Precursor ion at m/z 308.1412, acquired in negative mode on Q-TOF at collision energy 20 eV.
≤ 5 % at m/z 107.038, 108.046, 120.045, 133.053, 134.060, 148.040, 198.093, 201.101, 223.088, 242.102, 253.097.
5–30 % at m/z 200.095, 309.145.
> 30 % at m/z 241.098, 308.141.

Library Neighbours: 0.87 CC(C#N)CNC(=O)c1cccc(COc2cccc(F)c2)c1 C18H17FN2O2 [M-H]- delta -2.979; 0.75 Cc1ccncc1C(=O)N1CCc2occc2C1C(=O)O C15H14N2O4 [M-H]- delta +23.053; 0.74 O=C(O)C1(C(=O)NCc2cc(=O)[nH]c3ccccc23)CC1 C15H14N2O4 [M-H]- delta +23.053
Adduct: [M-H]-
Formula: C18H19N3O2
Precursor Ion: C18H18N3O2-
Fragments: 241.098 C14H13N2O2-, 200.095 C12H12N2O-, 107.038 C6H5NO-
Smiles: Cc1ccc(OCc2cccc(C(=O)NCC(C)C#N)c2)cn1
